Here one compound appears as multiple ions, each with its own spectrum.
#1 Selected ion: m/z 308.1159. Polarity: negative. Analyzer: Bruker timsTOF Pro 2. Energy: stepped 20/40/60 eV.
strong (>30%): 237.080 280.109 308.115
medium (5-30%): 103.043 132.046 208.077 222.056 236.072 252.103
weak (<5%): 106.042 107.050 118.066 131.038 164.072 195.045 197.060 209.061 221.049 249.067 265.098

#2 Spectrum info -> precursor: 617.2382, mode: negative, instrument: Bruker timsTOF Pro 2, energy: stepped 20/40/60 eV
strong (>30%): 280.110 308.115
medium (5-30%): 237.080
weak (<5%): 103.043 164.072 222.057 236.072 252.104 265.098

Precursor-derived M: 309.1232 from 308.1159 as [M-H]-, 309.1227 from 617.2382 as [2M-H]-.
{"formula": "C16H15N5O2", "fragments": "from the [2M-H]- precursor, 308.115 C16H14N5O2-; 103.043 C7H5N-", "smiles": "COc1ccc(C(=O)Nc2cccc(-c3nnn[nH]3)c2)c(C)c1"}
